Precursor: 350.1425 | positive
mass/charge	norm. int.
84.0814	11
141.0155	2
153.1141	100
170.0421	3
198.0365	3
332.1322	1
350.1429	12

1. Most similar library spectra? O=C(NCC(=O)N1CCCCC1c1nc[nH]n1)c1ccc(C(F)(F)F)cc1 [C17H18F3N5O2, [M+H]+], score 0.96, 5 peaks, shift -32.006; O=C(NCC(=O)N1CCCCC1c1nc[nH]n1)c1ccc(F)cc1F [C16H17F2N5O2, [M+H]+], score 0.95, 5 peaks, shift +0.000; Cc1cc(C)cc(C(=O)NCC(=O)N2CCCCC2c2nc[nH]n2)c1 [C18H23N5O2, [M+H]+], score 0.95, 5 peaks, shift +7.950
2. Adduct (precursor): [M+H]+
3. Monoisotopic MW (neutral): 349.1350
4. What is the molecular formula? C16H17F2N5O2
5. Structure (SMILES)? O=C(NCC(=O)N1CCCCC1c1nc[nH]n1)c1cc(F)cc(F)c1
6. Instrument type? Bruker timsTOF Pro 2
7. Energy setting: 20 eV
8. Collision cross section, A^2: 180.8
